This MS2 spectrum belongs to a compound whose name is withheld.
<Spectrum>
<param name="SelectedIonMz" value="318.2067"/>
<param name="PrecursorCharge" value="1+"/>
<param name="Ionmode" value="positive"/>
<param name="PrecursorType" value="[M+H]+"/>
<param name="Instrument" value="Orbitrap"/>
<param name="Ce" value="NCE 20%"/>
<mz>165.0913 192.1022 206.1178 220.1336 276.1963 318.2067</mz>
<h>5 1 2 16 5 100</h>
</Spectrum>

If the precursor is [M+H]+, then M = 318.2067 - 1.0073 = 317.1994 Da.
Formula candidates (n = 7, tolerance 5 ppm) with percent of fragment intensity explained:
C19H27NO3 +1.0 ppm, 100%
C12H27N7OS -1.1 ppm, 16%
C9H25F2N7O3 +2.3 ppm, 17%
C14H28ClN5O +3.7 ppm, 75%
C13H28N5O2P +4.3 ppm, 33%
The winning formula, C19H27NO3, shows a +1.0 ppm deviation and RDBE 7.
Which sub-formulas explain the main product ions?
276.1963 C17H26NO2+, loss of C2H2O
220.1336 C13H18NO2+, loss of C6H10O
165.0913 C10H13O2+, loss of C9H15NO
Correct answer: COc1cc2c(cc1OC)C1CC(=O)C(CC(C)C)CN1CC2 with formula C19H27NO3
